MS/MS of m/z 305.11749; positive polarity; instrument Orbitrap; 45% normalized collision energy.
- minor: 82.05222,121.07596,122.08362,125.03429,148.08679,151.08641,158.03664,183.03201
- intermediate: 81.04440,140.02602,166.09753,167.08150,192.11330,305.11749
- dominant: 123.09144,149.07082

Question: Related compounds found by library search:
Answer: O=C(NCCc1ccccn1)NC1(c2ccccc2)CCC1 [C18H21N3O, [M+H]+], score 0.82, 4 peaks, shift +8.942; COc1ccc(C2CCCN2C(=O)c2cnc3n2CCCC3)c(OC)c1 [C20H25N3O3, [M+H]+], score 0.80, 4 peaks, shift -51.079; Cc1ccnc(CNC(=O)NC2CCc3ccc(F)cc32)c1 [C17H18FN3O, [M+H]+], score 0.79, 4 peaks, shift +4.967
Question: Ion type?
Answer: [M+H]+
Question: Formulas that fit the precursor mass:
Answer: C14H22Cl2N2O (-2.3 ppm), C17H17FO4 (-2.9 ppm), C15H17ClN4O (+3.7 ppm), C11H22ClFO6 (+4.3 ppm); 23 CHNOPSFCl formulas within 5 ppm
Question: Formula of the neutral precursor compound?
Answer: C15H17ClN4O
Question: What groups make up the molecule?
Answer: amide; pyridine; imidazole; aryl chloride
Question: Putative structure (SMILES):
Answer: CC(NC(=O)c1cnc2n1CCCC2)c1ccc(Cl)cn1
